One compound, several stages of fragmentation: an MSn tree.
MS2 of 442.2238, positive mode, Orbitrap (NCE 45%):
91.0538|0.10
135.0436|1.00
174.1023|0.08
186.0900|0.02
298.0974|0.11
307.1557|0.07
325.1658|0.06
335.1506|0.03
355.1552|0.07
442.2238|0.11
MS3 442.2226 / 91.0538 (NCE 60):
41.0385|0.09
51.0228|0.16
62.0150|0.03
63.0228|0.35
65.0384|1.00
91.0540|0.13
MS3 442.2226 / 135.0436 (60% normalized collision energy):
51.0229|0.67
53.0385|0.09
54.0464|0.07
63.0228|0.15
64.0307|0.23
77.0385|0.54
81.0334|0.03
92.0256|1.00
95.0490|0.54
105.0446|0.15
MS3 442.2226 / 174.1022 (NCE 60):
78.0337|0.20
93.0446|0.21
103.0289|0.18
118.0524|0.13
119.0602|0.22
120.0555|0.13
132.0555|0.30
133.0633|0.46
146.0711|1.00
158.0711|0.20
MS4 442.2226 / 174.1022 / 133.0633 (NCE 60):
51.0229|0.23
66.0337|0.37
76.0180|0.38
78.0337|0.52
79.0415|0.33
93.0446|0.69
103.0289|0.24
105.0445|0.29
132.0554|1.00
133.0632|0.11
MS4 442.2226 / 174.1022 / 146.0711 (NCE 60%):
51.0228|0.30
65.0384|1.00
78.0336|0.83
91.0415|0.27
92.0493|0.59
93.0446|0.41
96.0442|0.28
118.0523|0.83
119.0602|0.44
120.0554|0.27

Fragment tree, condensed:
C26H28N5O2+, minus C19H21N5O2 gives C7H7+
C26H28N5O2+, minus C18H21N5 gives C8H7O2+
C26H28N5O2+, minus C16H16N2O2 gives C10H12N3+, minus C3H5 gives C7H7N3+
C26H28N5O2+, minus C16H16N2O2 gives C10H12N3+, minus C2H4 gives C8H8N3+
adduct	[M+H]+
formula	C26H27N5O2
class	Organoheterocyclic compounds / Piperidines
smiles	c1cccc(CNC2=Nc3ncccc3NC23CCCN(C(=O)c2ccccc2OC)C3)c1
